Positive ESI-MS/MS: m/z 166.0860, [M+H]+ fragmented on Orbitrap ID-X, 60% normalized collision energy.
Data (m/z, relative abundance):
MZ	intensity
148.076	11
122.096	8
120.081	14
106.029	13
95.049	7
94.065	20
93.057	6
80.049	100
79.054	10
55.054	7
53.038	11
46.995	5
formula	C9H11NO2
groups	carboxylic acid
smiles	O=C(O)c1cc2n(c1)CCCC2
